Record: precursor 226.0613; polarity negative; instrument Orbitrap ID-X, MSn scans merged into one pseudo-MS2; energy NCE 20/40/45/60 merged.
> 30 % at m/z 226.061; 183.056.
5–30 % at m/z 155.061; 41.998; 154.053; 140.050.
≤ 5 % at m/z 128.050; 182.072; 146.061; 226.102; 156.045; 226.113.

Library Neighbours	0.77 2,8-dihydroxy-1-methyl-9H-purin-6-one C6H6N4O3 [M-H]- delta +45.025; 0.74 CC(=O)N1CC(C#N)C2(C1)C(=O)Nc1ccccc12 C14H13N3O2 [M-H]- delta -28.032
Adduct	[M-H]-
Neutral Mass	227.0695
Formula	C12H9N3O2
Fragments	183.056 C11H7N2O-; 155.061 C10H7N2-; 154.053 C10H6N2-; 128.050 C9H6N-; 41.998 CNO-
Diagnostic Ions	41.998 = cyanate
Name	5-[(1H-indol-3-yl)methylidene]imidazolidine-2,4-dione
Smiles	O=c1[nH]c(O)c(C=C2C=Nc3ccccc32)[nH]1
